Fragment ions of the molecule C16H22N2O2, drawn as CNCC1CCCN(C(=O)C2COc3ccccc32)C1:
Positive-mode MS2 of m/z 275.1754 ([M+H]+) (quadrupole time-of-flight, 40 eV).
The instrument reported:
(91.0549, 82)
(98.0970, 36)
(119.0497, 100)
(129.1397, 6)
(131.0497, 10)
(174.0919, 7)
Collision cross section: 161.1
